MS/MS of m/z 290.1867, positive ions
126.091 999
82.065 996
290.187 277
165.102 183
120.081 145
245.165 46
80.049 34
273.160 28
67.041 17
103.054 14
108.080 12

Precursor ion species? [M+H]+. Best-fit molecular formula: C16H23N3O2. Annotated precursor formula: C16H24N3O2+. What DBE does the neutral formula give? 7. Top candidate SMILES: NC(=O)C(Cc1ccccc1)NC(=O)CCC1CCNC1. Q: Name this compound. 3-phenyl-2-[3-(pyrrolidin-3-yl)propanamido]propanamide. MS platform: Orbitrap ID-X. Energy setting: NCE 20/30/60 merged.
